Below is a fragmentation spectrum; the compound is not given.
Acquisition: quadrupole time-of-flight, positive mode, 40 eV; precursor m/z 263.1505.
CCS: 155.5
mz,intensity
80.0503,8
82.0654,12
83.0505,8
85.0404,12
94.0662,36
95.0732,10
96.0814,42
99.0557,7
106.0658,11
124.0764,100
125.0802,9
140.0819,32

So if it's [M+H]+, the molecule itself is 263.1505 - 1.0073 = 262.1432 Da.
10 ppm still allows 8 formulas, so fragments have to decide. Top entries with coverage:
C13H18N4O2 +0.9 ppm, 97%
C10H19FN4O3 -3.4 ppm, 93%
C8H19ClN8 +4.2 ppm, 86%
C11H23N2O3P -5.4 ppm, 82%
C12H23ClN2O2 -6.0 ppm, 32%
Fragment-based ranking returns C13H18N4O2; error = +0.9 ppm, RDBE = 7.
Can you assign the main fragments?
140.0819 C6H10N3O+, loss of C7H9NO
124.0764 C7H10NO+, loss of C6H9N3O
106.0658 C7H8N+, loss of C6H11N3O2
96.0814 C6H10N+, loss of C7H9N3O2
94.0662 C6H8N+, loss of C7H11N3O2
85.0404 C3H5N2O+, loss of C10H14N2O
83.0505 C5H7O+, loss of C8H12N4O
82.0654 C5H8N+, loss of C8H11N3O2
80.0503 C5H6N+, loss of C8H13N3O2
Fragment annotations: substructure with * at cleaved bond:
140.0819 *CCN(*)Cc1nnc(C)o1
124.0764 *OCC(*)c1cccn1C
106.0658 *CC(*)c1cccn1C
96.0814 *C(*)c1cccn1C
The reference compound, Cc1nnc(CN2CCOCC2c2cccn2C)o1, has the formula C13H18N4O2.
